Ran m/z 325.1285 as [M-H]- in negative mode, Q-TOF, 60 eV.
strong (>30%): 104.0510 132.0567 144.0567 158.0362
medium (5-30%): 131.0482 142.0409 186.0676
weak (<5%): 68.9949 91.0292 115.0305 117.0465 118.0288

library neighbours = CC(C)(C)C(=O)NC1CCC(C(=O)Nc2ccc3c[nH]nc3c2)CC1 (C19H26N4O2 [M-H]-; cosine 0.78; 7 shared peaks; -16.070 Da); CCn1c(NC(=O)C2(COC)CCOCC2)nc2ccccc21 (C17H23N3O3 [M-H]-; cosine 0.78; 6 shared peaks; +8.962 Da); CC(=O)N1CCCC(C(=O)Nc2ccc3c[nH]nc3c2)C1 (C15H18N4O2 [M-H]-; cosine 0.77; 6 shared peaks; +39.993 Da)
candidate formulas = C15H17F3N4O (+1.0 ppm), C16H26Cl2F2 (-6.7 ppm), C14H19FN4O4 (-10.0 ppm); 51 CHNOPSFCl formulas within 10 ppm
formula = C15H17F3N4O
smiles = O=C(Nc1ccc2c[nH]nc2c1)C1CCCN(CC(F)(F)F)C1
